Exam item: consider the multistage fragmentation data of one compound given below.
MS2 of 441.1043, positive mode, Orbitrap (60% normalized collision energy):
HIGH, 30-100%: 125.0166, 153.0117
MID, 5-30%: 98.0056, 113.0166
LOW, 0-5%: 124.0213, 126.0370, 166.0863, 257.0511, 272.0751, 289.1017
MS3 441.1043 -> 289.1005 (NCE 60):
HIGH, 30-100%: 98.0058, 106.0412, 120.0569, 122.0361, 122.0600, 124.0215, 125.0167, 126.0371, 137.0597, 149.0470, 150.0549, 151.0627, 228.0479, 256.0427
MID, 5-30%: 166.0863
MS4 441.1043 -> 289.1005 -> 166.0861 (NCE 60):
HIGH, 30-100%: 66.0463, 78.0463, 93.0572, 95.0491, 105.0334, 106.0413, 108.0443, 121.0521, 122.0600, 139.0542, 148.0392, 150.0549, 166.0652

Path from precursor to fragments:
C21H21N4O3S2+ -(C6H4N2OS)-> C15H17N2O2S+ -(C6H5NS)-> C9H12NO2+
1. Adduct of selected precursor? [M+H]+
2. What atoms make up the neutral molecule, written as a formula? C21H20N4O3S2
3. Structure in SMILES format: COc1cccc(C2CC(c3cccs3)=NN2C(=O)CSc2ncccn2)c1OC
